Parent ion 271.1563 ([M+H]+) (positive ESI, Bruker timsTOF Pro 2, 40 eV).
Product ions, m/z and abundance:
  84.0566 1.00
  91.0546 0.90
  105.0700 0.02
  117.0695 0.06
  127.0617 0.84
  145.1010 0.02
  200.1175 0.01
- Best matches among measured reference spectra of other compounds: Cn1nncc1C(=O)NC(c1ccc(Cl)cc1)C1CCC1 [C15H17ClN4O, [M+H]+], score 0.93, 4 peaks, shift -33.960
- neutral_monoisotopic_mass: 270.1481
- Formula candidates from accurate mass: C13H23N2O2P (-2.6 ppm), C15H18N4O (+3.6 ppm), C10H24FN2O3P (-6.8 ppm), C12H22N4OS (-8.9 ppm), C8H15FN10 (+9.3 ppm); 16 CHNOPSFCl formulas within 10 ppm
- Suggest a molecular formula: C15H18N4O
- What's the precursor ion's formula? C15H19N4O+
- Annotated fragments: 127.0617 C4H7N4O+; 117.0695 C9H9+; 91.0546 C7H7+; 84.0566 C3H6N3+
- Structurally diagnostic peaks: 91.0546 = benzyl/tropylium
- Please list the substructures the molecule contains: amide, benzene ring
- Assigned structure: Cn1nncc1C(=O)NC(c1ccccc1)C1CCC1
